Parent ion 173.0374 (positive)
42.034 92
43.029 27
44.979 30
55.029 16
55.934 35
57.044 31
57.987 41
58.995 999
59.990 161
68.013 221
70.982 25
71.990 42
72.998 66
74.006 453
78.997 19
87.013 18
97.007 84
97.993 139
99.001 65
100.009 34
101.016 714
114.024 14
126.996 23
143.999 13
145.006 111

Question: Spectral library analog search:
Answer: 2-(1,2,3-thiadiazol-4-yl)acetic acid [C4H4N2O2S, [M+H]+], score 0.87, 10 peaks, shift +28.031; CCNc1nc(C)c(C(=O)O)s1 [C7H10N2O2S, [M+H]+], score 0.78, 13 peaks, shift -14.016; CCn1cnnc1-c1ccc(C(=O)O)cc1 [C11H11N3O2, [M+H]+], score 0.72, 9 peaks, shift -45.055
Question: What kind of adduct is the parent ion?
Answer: [M+H]+
Question: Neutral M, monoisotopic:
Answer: 172.0306
Question: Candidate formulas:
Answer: C4H10FO4P (+0.3 ppm), C5H10ClFO3 (-0.7 ppm), C6H8N2O2S (-3.1 ppm), C4H2F2N6 (-4.5 ppm)
Question: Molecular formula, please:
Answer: C6H8N2O2S
Question: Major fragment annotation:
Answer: 145.006 C4H5N2O2S+, 101.016 C3H5N2S+, 99.001 C3H3N2S+, 97.993 C3H2N2S+, 42.034 C2H4N+
Question: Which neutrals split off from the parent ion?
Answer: C2H4 (ethylene) to 145.006
Question: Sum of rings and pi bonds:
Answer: 4
Question: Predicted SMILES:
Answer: CCNc1ncc(C(=O)O)s1
Question: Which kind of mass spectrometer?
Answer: Orbitrap ID-X
Question: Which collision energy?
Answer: NCE 60
